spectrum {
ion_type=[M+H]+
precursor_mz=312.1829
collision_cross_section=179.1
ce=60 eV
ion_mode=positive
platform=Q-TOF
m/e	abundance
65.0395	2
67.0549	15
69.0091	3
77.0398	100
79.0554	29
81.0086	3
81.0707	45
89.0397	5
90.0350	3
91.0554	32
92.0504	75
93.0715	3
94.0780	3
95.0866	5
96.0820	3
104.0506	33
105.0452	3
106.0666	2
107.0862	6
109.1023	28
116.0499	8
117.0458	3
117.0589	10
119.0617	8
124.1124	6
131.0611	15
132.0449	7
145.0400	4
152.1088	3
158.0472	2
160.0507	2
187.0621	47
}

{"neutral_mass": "311.1746", "precursor_ion": "C17H22N5O+", "fragments": "187.0621 C9H7N4O+; 109.1023 C8H13+; 104.0506 C7H6N+; 92.0504 C6H6N+; 91.0554 C7H7+; 81.0707 C6H9+; 79.0554 C6H7+; 77.0398 C6H5+", "diagnostic_ions": "77.0398 = phenyl", "formula": "C17H21N5O", "rdbe": "10", "groups": "urea; benzene ring", "smiles": "c1ccccc1-n1ncc(NC(=O)N2CCC2C2CCCC2)n1"}
